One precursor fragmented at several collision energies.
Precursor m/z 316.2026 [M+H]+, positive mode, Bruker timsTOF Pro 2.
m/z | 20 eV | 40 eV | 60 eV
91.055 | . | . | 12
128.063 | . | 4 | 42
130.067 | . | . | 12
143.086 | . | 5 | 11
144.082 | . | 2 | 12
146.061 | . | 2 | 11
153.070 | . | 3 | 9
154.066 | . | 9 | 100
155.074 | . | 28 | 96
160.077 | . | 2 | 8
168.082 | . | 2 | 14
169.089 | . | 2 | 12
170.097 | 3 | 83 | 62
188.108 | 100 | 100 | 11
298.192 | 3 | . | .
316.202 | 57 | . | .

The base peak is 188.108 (C12H14NO+) when the collision energy is low and 154.066 (C11H8N+) when it is high.
fragments: 188.108 C12H14NO+; 170.097 C12H12N+; 169.089 C12H11N+; 168.082 C12H10N+; 155.074 C11H9N+; 154.066 C11H8N+; 146.061 C9H8NO+; 144.082 C10H10N+
formula: C18H25N3O2
smiles: Cc1ccc(N2CCCC2)c(C(=O)NC2CCC(=O)N(C)C2)c1
name: 5-methyl-N-(1-methyl-6-oxopiperidin-3-yl)-2-(pyrrolidin-1-yl)benzamide
